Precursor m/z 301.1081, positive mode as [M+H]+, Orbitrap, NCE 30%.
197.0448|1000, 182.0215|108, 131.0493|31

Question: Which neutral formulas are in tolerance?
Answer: C18H20S2 (+0.6 ppm), C12H17ClF4N2 (-2.7 ppm), C8H18FN4O5P (+3.1 ppm), C17H16O5 (+3.5 ppm), C15H13FN4O2 (-4.8 ppm); 23 CHNOPSFCl formulas within 5 ppm
Question: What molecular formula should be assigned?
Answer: C17H16O5
Question: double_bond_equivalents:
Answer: 10
Question: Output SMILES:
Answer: c1(OC)c(O)c(O)cc(OC)c1C(=O)C=Cc1ccccc1
Question: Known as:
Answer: (E)-1-(3,4-dihydroxy-2,6-dimethoxyphenyl)-3-phenylprop-2-en-1-one
